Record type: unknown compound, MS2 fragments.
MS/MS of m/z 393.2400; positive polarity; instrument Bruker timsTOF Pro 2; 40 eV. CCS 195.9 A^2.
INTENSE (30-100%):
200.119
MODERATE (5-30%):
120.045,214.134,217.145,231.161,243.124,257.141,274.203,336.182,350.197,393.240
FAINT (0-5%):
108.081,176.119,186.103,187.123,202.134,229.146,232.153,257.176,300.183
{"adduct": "[M+H]+", "neutral_mass": "392.2325", "precursor_ion": "C22H29N6O+", "fragments": "336.182 C19H22N5O+, 214.134 C13H16N3+, 200.119 C12H14N3+", "formula": "C22H28N6O", "rdbe": "12", "groups": "amide, tertiary amine, pyridine, pyrrolidine, pyrimidine", "smiles": "CN1CC(c2ccnc(N3CCCC3)n2)C2(C1)CN(C(=O)Cc1ccncc1)C2"}
